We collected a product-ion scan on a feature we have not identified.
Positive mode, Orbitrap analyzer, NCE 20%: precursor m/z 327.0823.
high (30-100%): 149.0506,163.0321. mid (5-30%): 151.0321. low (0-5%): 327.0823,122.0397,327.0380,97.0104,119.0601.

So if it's [M+H]+, the molecule itself is 327.0823 - 1.0073 = 326.0750 Da.
40 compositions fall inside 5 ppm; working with C15H11FN6S (+0.1 ppm; RDBE 13).
Product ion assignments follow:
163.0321 C8H7N2S+, loss of C7H5FN4
151.0321 C7H7N2S+, loss of C8H5FN4
Output: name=1H-benzimidazol-2-yl [1-(4-fluorophenyl)-1H-tetraazol-5-yl]methyl sulfide; formula=C15H11FN6S; smiles=n1(-c2ccc(F)cc2)nnnc1CSc1nc2ccccc2[nH]1
